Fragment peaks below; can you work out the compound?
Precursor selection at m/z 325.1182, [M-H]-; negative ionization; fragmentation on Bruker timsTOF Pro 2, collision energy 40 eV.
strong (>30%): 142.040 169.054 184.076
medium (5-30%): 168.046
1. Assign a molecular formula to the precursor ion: C18H17N2O4-
2. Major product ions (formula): 184.076 C12H10NO-; 169.054 C11H7NO-; 168.046 C11H6NO-
3. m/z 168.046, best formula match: C11H6NO-
4. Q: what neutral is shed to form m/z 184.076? C6H7NO3
5. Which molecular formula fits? C18H18N2O4
6. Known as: 1-[5-(4-methoxyphenyl)pyridine-3-carbonyl]pyrrolidine-3-carboxylic acid
7. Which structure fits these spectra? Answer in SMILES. COc1ccc(-c2cncc(C(=O)N3CCC(C(=O)O)C3)c2)cc1
